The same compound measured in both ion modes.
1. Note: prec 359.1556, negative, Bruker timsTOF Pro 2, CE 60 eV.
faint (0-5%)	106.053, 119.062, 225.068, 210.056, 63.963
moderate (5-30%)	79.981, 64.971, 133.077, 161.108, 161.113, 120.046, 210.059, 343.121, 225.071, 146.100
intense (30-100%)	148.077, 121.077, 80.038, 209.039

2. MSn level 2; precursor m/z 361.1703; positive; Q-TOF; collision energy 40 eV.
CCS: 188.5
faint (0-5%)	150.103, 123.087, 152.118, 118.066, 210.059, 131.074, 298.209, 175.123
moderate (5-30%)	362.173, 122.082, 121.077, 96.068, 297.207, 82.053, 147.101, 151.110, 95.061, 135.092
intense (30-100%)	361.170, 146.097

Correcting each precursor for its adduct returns 360.1629 from 359.1556 as [M-H]-, 360.1630 from 361.1703 as [M+H]+.
Formula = C18H24N4O2S
Fragments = from the [M-H]- precursor, 133.077 C8H9N2-, 121.077 C7H9N2-, 80.038 C4H4N2-, 79.981 H2NO2S-, 64.971 HO2S-
Smiles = CN1CCCc2ccc(S(=O)(=O)NCC3CCc4nccn4C3)cc21
